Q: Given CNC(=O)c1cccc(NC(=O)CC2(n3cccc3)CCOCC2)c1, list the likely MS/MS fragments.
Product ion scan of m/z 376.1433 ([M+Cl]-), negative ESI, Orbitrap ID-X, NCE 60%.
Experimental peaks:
- Big peaks (>30%): 66.034 [C4H4N-],160.076
- Mid-size peaks (5-30%): 61.988,106.066 [C7H8N-],175.051 [C9H7N2O2-]
